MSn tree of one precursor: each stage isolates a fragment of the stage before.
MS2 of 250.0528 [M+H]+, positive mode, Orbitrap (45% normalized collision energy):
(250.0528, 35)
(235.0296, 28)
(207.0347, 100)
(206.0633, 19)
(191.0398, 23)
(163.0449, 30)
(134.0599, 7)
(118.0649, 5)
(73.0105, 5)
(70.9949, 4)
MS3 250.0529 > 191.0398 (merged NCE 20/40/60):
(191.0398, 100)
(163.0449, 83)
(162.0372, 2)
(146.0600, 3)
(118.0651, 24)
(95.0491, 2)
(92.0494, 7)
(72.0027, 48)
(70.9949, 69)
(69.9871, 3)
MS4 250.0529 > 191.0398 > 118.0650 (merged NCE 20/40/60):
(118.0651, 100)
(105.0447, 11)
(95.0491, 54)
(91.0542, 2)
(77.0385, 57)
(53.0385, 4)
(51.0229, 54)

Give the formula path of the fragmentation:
C12H12NO3S+ -(C2H3O2)-> C10H9NOS+
Q: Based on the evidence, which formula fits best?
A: C12H11NO3S
Q: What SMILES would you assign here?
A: COc1cccc(-c2nc(C)c(C(=O)O)s2)c1
